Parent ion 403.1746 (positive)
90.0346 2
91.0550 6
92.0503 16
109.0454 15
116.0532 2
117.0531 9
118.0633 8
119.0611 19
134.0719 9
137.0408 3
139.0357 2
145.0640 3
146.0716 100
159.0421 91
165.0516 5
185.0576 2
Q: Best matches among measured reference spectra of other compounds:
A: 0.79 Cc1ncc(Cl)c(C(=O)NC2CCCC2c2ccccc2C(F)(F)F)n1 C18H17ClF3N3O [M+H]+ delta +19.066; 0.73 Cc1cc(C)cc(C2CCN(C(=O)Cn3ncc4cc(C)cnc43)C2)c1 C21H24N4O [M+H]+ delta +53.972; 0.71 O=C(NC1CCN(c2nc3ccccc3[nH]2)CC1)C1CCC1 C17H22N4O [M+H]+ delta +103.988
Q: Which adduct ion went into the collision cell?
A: [M+H]+
Q: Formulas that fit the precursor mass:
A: C21H21F3N4O (+1.4 ppm), C13H28FN4O7P (-1.6 ppm), C11H28ClN8O4P (+3.4 ppm), C20H25F3O5 (+4.8 ppm), C20H29Cl2FN2O (+8.0 ppm); 124 CHNOPSFCl formulas within 10 ppm
Q: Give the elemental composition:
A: C21H21F3N4O
Q: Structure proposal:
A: Cc1cnc2c(cnn2CC(=O)NCC2(c3cccc(C(F)(F)F)c3)CCC2)c1
Q: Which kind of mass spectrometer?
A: Bruker timsTOF Pro 2
Q: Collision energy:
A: 60 eV
Q: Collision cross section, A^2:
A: 184.8
